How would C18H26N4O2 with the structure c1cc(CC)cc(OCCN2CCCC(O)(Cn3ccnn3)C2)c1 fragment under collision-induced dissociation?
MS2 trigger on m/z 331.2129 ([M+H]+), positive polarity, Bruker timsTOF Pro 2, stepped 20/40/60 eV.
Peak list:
Product m/z;Relative;ion
82.066;0.03;C5H8N+
94.066;0.05;C6H8N+
95.074;0.08;C6H9N+
96.081;0.04;C6H10N+
108.081;0.04;C7H10N+
110.097;0.09;C7H12N+
112.076;0.04;C6H10NO+
121.066;0.05;C8H9O+
122.097;0.06;C8H12N+
123.105;0.05;C8H13N+
124.113;0.09;C8H14N+
140.108;0.13;C8H14NO+
209.140;0.03;C10H17N4O+
232.170;0.04;C15H22NO+
244.170;0.35;C16H22NO+
246.186;0.09;C16H24NO+
262.181;0.18;C16H24NO2+
331.214;1.00;C18H27N4O2+
Collision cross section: 180.0
